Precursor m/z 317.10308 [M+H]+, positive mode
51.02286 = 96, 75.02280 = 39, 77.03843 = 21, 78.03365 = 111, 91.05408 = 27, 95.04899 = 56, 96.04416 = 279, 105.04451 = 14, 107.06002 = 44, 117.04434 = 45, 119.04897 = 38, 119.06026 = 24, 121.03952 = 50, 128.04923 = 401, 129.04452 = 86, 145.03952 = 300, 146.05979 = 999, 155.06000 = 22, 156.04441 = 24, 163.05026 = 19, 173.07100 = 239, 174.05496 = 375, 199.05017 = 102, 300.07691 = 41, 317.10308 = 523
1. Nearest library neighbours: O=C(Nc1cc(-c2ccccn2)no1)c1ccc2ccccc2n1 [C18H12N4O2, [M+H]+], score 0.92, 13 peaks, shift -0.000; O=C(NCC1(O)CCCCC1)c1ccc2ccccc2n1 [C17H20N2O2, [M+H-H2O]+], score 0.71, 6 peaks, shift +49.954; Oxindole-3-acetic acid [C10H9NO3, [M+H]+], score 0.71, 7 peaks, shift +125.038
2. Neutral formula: C18H12N4O2
3. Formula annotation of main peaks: 173.07100 C10H9N2O+; 145.03952 C8H5N2O+; 128.04923 C9H6N+
4. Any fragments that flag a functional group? 77.03843 = phenyl
5. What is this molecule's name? N-[3-(PYRIDIN-2-YL)-1,2-OXAZOL-5-YL]ISOQUINOLINE-1-CARBOXAMIDE
6. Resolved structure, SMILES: O=C(Nc1cc(-c2ccccn2)no1)c1nccc2ccccc12
7. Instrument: Orbitrap ID-X, MSn scans merged into one pseudo-MS2
8. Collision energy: stepped or merged NCE 20/30/40/60
